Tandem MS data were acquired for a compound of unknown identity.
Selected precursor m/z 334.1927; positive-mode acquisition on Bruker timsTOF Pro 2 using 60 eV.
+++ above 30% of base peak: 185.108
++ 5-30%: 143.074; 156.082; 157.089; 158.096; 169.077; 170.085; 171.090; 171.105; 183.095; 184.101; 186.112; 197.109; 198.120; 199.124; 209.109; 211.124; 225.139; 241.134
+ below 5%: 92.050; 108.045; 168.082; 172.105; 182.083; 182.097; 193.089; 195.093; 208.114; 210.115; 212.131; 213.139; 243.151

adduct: [M+H]+
formula: C21H23N3O
smiles: CCc1cc(N2CCC(OCc3ccncc3)C2)c2ccccc2n1
